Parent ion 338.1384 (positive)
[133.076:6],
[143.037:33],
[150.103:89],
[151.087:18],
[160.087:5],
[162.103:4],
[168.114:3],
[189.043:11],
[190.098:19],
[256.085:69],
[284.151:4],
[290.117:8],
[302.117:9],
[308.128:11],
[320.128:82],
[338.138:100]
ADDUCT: [M+H]+
FORMULA: C15H20ClN5O2
FRAGMENTS: 320.128 C15H19ClN5O+, 256.085 C11H15ClN3O2+, 190.098 C10H12N3O+, 150.103 C8H12N3+, 143.037 C6H8ClN2+
SMILES: Cc1nn(CC(=O)NC2CCOC2c2ccnn2C)c(C)c1Cl
INSTRUMENT: Bruker timsTOF Pro 2
COLLISION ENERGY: 20 eV
CCS: 180.4
